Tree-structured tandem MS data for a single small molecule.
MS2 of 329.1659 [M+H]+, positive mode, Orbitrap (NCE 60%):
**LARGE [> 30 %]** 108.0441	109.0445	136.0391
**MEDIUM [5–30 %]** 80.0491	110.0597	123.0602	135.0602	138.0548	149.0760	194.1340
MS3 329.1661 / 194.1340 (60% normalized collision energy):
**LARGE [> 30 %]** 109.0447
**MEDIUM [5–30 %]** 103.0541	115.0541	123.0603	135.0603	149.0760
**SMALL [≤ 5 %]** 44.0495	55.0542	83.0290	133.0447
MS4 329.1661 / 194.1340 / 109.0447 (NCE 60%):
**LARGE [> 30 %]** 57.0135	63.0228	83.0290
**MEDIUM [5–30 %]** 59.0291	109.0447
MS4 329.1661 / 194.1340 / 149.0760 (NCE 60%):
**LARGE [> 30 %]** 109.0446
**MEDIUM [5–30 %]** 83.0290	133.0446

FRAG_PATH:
C19H22FN2O2+, minus C7H5NO2 gives C12H17FN+, minus C5H11N gives C7H6F+
C19H22FN2O2+, minus C7H5NO2 gives C12H17FN+, minus C2H7N gives C10H10F+
FORMULA: C19H21FN2O2
SMILES: Cc1cc(=O)[nH]cc1C(=O)N1CCCC(c2ccc(F)cc2)CC1
